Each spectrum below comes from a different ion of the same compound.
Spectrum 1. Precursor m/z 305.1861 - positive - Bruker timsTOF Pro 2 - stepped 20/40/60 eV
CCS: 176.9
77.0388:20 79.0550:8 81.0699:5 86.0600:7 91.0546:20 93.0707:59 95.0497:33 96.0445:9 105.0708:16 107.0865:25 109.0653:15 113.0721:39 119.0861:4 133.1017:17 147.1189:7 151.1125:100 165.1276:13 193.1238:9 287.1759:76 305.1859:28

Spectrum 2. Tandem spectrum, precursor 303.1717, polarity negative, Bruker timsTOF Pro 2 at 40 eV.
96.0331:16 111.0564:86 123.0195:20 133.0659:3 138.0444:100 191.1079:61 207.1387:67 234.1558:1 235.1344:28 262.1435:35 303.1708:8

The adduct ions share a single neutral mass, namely 304.1788 from 305.1861 as [M+H]+, 304.1790 from 303.1717 as [M-H]-.
FORMULA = C17H24N2O3
FRAGMENTS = from the [M+H]+ precursor, 287.1759 C17H23N2O2+; 151.1125 C10H15O+; 113.0721 C5H9N2O+; 95.0497 C6H7O+; 93.0707 C7H9+
SMILES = Cc1noc(C)c1NC(=O)CC12CC3CC(CC(O)(C3)C1)C2
